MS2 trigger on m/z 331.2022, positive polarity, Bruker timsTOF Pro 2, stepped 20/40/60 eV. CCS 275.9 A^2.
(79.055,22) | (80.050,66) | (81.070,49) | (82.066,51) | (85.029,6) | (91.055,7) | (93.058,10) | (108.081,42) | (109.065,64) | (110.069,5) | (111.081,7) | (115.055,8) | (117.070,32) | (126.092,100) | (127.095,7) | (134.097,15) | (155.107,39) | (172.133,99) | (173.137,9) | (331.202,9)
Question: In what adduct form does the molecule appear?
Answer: [M+H]+
Question: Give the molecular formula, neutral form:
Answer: C19H26N2O3
Question: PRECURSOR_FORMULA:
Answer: C19H27N2O3+
Question: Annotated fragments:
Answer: 172.133 C9H18NO2+, 126.092 C7H12NO+, 109.065 C7H9O+, 82.066 C5H8N+, 80.050 C5H6N+
Question: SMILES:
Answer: CCOC1CC(NC(=O)NC2Cc3ccccc3C2)C12CCCO2
